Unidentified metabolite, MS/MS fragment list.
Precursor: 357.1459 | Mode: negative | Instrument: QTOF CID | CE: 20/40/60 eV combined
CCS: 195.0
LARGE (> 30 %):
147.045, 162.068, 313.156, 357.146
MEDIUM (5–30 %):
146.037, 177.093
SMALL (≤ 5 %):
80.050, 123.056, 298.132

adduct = [M-H]-
formula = C19H22N2O5
smiles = COc1cc2c(cc1OC)C(CC(=O)O)N(C(=O)c1cccn1C)CC2
name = 2-[6,7-dimethoxy-2-(1-methyl-1H-pyrrole-2-carbonyl)-1,2,3,4-tetrahydroisoquinolin-1-yl]acetic acid
